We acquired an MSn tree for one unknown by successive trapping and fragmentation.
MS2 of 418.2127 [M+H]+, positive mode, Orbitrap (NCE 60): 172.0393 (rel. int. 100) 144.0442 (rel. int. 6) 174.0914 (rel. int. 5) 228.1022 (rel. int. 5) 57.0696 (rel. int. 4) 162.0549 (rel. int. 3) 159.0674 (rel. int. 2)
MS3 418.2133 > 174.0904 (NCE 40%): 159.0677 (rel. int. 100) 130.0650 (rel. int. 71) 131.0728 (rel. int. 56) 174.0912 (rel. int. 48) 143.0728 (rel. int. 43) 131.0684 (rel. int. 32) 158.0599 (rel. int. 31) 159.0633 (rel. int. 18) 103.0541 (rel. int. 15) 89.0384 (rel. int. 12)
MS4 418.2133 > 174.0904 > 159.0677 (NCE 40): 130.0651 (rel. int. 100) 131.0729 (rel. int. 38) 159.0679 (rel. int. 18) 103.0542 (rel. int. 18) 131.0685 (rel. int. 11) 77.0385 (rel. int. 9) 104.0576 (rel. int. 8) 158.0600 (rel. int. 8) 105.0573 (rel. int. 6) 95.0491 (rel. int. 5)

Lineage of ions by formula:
C25H28N3O3+ -(C14H16N2O2)-> C11H12NO+ -(CH3)-> C10H9NO+
FORMULA	C25H27N3O3
SMILES	COc1ccc2[nH]cc(CCNC(=O)c3cn(CC(C)C)c(=O)c4ccccc34)c2c1
